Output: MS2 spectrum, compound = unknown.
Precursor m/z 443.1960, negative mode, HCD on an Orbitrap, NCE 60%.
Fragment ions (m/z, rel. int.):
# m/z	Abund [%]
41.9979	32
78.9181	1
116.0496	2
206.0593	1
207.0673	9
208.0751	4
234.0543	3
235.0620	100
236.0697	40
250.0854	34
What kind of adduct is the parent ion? [M-H]-. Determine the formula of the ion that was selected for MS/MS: C27H27N2O4-. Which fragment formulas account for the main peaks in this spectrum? 250.0854 C16H12NO2-, 41.9979 CNO-. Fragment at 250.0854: C16H12NO2-. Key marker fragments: 41.9979 = cyanate. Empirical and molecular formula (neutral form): C27H28N2O4. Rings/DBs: 15. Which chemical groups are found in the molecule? amide, methoxy, benzene ring, indole. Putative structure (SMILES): CCOc1ccc(C(CNC(=O)c2ccccc2OC)c2c[nH]c3ccccc23)cc1OC.
